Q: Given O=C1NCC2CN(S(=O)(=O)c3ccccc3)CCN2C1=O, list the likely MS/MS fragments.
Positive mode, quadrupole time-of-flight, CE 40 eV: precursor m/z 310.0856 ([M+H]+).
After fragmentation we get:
big peaks (30-100%): 141.0012 [C6H5O2S+] 111.0565 [C5H7N2O+] 99.0565 [C4H7N2O+] 85.0772 [C4H9N2+] 77.0400 [C6H5+]
mid-size peaks (5-30%): 282.0905 [C12H16N3O3S+] 184.0442 [C8H10NO2S+] 168.0779 [C7H10N3O2+] 141.0902 140.0827 [C6H10N3O+] 139.0506 [C6H7N2O2+] 98.0846 [C5H10N2+] 98.0485 [C4H6N2O+] 97.0770 [C5H9N2+] 85.0410 [C3H5N2O+] 83.0618 [C4H7N2+]
